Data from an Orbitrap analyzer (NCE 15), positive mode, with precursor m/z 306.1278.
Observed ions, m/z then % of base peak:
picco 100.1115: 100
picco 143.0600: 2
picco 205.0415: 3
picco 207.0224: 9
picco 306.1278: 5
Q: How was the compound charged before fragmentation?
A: [M+H]+
Q: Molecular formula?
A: C15H19N3O2S
Q: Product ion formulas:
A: 207.0224 C9H7N2O2S+, 100.1115 C6H14N+
Q: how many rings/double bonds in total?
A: 8
Q: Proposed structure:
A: CC1CCN(S(=O)(=O)Nc2cccc3cccnc23)CC1
Q: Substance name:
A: 4-methyl-N-(8-quinolinyl)-1-piperidinesulfonamide
